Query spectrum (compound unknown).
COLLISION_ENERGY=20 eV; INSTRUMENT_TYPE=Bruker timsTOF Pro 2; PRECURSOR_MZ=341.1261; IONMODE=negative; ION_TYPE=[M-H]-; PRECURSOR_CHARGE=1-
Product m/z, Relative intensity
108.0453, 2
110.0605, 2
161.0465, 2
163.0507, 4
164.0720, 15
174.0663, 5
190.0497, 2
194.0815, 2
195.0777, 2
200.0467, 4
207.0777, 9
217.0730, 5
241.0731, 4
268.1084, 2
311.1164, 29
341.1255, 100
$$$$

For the [M-H]- case the neutral comes to 341.1261 + 1.0073 = 342.1334 Da.
Candidate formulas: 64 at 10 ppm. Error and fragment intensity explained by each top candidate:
C10H18N10O2S -0.3 ppm, 100%
C17H18N4O4 +1.7 ppm, 100%
C15H23N2O5P -3.2 ppm, 100%
C16H23ClN2O4 -3.7 ppm, 100%
Result: C17H18N4O4 (+1.7 ppm, RDBE 11). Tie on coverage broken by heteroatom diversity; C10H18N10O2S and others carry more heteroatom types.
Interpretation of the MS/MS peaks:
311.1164 C16H15N4O3-, loss of formaldehyde (CH2O)
241.0731 C12H9N4O2-, loss of C5H8O2
217.0730 C10H9N4O2-, loss of C7H8O2
200.0467 C10H6N3O2-, loss of C7H11NO2
174.0663 C9H8N3O-, loss of C8H9NO3
164.0720 C9H10NO2-, loss of C8H7N3O2
Which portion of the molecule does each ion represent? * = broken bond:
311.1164 *CC(NC(=O)CCc1nc(-c2ccccn2)no1)c1ccco1
241.0731 *CC(*)NC(=O)CCc1nc(-c2ccccn2)no1
217.0730 *NC(=O)CCc1nc(-c2ccccn2)no1
200.0467 *C(=O)CCc1nc(-c2ccccn2)no1
All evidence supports C17H18N4O4 with the connectivity O=C(CCc1nc(-c2ccccn2)no1)NC(CCO)c1ccco1.
